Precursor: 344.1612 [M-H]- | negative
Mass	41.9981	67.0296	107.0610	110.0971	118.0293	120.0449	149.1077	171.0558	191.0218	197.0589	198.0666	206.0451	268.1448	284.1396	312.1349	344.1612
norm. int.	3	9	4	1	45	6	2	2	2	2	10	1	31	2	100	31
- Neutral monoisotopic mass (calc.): 345.1689
- Possible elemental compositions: C15H27ClF3NO2 (+0.7 ppm), C10H27N5O6S (+0.8 ppm), C18H23N3O4 (-1.1 ppm), C11H20FN9O3 (+3.4 ppm); 24 CHNOPSFCl formulas within 5 ppm
- Write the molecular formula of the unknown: C18H23N3O4
- What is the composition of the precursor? C18H22N3O4-
- Assign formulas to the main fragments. 312.1349 C17H18N3O3-; 268.1448 C16H18N3O-; 118.0293 C7H4NO-
- Translate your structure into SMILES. c1(C(=O)NC(C(=O)OC)c2cccc(O)c2)ccnn1C(CC)CC
- MS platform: Orbitrap ID-X
- CE: NCE 20/30/60 merged
